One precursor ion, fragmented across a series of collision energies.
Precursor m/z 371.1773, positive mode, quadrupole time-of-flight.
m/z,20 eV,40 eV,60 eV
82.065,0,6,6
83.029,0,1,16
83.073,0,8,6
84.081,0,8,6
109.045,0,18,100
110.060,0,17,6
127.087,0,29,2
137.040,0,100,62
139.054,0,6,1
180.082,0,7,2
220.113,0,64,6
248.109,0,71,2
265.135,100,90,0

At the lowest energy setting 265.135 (C14H18FN2O2+) is the base peak; at the highest, 109.045 (C7H6F+) is.
1. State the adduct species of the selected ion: [M+H]+
2. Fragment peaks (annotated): 265.135 C14H18FN2O2+; 248.109 C14H15FNO2+; 220.113 C13H15FNO+; 137.040 C8H6FO+; 127.087 C6H11N2O+; 110.060 C6H8NO+; 109.045 C7H6F+; 83.029 C5H4F+
3. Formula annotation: C21H23FN2O3
4. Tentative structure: NC(=O)C1CCCN(Cc2cc(F)cc3c2OC(c2ccccc2)OC3)C1
